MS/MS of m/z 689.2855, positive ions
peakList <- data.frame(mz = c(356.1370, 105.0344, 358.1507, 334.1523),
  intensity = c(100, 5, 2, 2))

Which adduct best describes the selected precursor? [2M+Na]+
Based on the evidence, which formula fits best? C20H19N3O2
For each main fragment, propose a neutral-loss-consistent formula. 356.1370 C20H19N3NaO2+, 105.0344 C7H5O+
What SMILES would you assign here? N#Cc1cccc(C(=O)NC2CCCN(C(=O)c3ccccc3)C2)c1
Instrument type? Bruker timsTOF Pro 2
CE: 60 eV
CCS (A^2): 262.6
